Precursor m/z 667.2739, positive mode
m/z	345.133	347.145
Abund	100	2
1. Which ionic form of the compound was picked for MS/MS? [2M+Na]+
2. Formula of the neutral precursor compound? C18H18N4O2
3. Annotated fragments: 345.133 C18H18N4NaO2+
4. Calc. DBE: 12
5. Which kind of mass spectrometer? Bruker timsTOF Pro 2
6. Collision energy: 60 eV
7. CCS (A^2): 243.5
